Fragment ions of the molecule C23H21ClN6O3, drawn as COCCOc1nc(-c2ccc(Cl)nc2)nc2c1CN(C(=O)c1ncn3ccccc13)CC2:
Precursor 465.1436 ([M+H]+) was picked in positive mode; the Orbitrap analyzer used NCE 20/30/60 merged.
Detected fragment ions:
145.039/742 C8H5N2O+
163.050/1000 C8H7N2O2+
246.043/42 C12H9ClN3O+
